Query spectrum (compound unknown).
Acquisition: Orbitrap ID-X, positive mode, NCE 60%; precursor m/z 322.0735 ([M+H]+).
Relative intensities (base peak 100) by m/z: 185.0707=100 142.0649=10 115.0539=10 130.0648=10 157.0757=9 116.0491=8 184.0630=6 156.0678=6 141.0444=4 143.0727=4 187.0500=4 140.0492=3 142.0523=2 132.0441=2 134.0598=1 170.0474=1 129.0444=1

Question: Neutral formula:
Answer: C18H12ClN3O
Question: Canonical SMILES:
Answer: Cc1cc(-c2nnc(-c3cccc(Cl)c3)o2)c2ccccc2n1
